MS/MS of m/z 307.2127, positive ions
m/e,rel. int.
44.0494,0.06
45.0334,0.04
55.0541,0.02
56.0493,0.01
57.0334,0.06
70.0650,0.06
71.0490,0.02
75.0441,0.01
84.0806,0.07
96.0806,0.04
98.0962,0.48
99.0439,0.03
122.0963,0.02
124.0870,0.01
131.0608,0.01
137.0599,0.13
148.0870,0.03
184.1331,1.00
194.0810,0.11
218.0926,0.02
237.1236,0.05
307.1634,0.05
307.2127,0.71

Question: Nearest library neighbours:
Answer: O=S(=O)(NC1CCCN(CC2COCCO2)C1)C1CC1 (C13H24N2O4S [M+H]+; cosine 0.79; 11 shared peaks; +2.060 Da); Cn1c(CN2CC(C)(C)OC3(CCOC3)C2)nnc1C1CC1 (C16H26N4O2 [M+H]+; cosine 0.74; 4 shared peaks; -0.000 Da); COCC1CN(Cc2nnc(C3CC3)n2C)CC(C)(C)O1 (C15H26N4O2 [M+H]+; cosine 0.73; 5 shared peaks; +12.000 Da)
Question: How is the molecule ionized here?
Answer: [M+H]+
Question: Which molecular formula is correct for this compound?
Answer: C16H26N4O2
Question: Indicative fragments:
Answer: 84.0806 = tetrahydropyridinium (piperidine type)
Question: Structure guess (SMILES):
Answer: Cc1cnc(N(C)C2CCCN(CC3COCCO3)C2)nc1
Question: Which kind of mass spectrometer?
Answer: Orbitrap ID-X
Question: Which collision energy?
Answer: merged NCE 20/30/60
